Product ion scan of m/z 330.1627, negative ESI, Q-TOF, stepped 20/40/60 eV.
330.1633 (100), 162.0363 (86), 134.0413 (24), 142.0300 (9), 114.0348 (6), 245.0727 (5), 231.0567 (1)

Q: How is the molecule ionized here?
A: [M-H]-
Q: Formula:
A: C18H22FN3O2
Q: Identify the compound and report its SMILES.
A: CC1CN(C(C)C)CC1NC(=O)c1cc(=O)[nH]c2cc(F)ccc12
Q: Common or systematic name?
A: 7-fluoro-N-[4-methyl-1-(propan-2-yl)pyrrolidin-3-yl]-2-oxo-1,2-dihydroquinoline-4-carboxamide
